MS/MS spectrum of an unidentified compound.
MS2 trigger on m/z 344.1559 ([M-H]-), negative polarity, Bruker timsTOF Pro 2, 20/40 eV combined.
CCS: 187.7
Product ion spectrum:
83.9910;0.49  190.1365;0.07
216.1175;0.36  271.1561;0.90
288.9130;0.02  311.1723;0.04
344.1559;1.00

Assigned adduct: [M-H]-. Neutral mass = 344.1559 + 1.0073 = 345.1632 Da.
45 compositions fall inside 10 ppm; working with C17H23N5OS (+2.4 ppm; RDBE 9).
Which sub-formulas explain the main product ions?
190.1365 C11H16N3-, loss of C6H6N2OS
83.9910 C3H2NS-, loss of C14H20N4O
Fragment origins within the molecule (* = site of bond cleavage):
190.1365 *NCc1cccnc1N1CCCCC1
83.9910 *c1nccs1
Annotation: CC(NC(=O)NCc1cccnc1N1CCCCC1)c1nccs1, C17H23N5OS
